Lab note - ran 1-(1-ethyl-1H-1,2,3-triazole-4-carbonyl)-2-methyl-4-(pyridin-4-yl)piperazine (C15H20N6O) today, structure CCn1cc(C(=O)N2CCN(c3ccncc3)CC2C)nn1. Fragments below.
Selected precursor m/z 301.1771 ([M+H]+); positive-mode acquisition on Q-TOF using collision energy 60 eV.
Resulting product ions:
79.042	21
80.049	17
82.065	55
93.057	21
107.060	100
121.076	16
135.092	14
176.119	17
